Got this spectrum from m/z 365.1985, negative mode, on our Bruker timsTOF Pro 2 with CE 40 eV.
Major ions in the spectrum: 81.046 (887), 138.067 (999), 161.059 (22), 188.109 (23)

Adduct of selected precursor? [M-H]-. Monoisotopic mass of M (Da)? 366.2056. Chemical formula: C21H26N4O2. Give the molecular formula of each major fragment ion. 138.067 C6H8N3O-, 81.046 C4H5N2-. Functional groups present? amide; benzene ring; pyrazole. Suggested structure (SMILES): c1(CC2CC2CC(=O)N2CC(N(C)C(=O)c3cc(C)n[nH]3)C2)ccccc1. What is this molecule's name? rac-N-(1-{2-[(1R,2R)-2-benzylcyclopropyl]acetyl}azetidin-3-yl)-N,3-dimethyl-1H-pyrazole-5-carboxamide.
